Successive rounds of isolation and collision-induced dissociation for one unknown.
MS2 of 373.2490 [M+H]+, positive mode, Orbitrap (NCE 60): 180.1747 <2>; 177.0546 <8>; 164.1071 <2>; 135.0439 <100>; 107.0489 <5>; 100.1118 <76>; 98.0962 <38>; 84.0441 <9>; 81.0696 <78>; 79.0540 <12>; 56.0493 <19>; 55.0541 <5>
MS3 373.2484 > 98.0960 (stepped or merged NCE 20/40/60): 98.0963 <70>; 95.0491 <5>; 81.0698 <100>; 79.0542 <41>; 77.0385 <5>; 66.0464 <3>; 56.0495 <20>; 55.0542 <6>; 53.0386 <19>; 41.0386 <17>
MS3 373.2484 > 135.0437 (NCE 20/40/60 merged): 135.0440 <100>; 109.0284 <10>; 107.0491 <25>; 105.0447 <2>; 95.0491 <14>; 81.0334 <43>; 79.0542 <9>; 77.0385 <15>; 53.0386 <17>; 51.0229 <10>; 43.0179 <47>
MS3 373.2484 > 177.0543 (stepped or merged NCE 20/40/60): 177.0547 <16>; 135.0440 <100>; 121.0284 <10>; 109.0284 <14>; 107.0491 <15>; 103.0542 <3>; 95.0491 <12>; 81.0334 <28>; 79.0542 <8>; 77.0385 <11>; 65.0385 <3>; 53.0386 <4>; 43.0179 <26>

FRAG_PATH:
C22H33N2O3+ -(C16H21NO3)-> C6H12N+
C22H33N2O3+ -(C14H26N2O)-> C8H7O2+
C22H33N2O3+ -(C12H24N2)-> C10H9O3+
formula	C22H32N2O3
smiles	CC1CCN(C2CCC(NC(=O)CC3COc4ccccc4O3)CC2)CC1
